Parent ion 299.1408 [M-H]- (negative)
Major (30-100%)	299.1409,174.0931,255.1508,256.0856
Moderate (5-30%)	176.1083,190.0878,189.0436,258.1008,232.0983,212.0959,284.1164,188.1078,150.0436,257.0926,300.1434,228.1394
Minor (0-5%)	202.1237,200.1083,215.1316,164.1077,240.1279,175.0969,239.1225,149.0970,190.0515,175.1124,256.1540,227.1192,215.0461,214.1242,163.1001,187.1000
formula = C17H20N2O3
smiles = c1(O)cc(C)c(NC(=O)c2conc2C2CC2)cc1C(C)C
instrument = Bruker timsTOF Pro 2
collision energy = 20 eV
ccs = 175.3
